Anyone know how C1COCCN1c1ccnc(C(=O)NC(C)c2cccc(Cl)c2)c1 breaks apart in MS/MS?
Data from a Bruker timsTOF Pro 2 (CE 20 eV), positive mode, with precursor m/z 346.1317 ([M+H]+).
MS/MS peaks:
S (>30%): 208.109 346.133
M (5-30%): 139.031 163.087
W (<5%): 191.082
